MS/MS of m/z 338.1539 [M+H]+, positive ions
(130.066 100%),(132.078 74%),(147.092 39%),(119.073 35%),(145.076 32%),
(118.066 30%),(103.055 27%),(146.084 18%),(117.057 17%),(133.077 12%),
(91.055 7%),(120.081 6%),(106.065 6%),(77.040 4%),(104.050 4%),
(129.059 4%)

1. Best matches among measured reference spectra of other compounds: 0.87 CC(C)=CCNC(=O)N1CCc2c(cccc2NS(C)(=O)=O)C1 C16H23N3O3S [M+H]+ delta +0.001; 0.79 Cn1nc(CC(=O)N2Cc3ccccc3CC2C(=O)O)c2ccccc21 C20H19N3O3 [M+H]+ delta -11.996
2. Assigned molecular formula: C16H23N3O3S
3. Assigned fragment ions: 147.092 C9H11N2+; 146.084 C9H10N2+; 145.076 C9H9N2+; 130.066 C9H8N+; 119.073 C8H9N+; 118.066 C8H8N+; 117.057 C8H7N+; 103.055 C8H7+
4. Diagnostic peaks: 91.055 = benzyl/tropylium
5. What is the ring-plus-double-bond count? 7
6. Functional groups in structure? aniline nitrogen; sulfonamide; urea; benzene ring
7. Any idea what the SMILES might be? CS(=O)(=O)Nc1cccc2c1CCN(C(=O)NCC1CCC1)C2
8. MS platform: Bruker timsTOF Pro 2
9. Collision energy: 60 eV
10. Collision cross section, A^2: 181.4
